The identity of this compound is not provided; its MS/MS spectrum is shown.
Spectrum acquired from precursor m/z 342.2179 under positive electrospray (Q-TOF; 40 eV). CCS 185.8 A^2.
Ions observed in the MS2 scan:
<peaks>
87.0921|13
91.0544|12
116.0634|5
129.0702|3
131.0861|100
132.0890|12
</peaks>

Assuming [M+H]+, what neutral mass results? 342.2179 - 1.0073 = 341.2106 Da.
There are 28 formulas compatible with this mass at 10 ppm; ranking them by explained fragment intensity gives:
C20H27N3O2 +0.9 ppm, 100%
C13H27N9S -1.1 ppm, 100%
C16H23N9 +8.7 ppm, 100%
Both C20H27N3O2 and C16H23N9 annotate the same product ions, yet the formula is C20H27N3O2 (+0.9 ppm, RDBE 9).
Taking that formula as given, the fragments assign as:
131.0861 C10H11+, loss of C10H17N3O2
129.0702 C10H9+, loss of C10H19N3O2
116.0634 C9H8+, loss of C11H20N3O2
91.0544 C7H7+, loss of C13H21N3O2; benzyl/tropylium
87.0921 C4H11N2+, loss of C16H17NO2
Cleavage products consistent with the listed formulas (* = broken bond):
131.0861 *Cc1ccc2c(c1)CCC2
129.0702 *Cc1ccc2c(c1)CCC2
116.0634 *c1ccc2c(c1)CCC2
87.0921 *N1CCN(*)CC1
Taken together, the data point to O=C(NCc1ccc2c(c1)CCC2)N1CCN(C(=O)C2CCC2)CC1 (C20H27N3O2).
